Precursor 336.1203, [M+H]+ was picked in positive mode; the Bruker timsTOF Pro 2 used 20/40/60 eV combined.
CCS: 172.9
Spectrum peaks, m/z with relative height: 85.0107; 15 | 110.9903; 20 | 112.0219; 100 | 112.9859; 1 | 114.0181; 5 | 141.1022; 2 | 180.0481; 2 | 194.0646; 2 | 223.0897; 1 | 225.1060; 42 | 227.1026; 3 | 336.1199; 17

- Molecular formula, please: C16H21N3OS2
- SMILES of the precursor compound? Cc1ncsc1CN(C)CC1CCN(C(=O)c2cccs2)C1
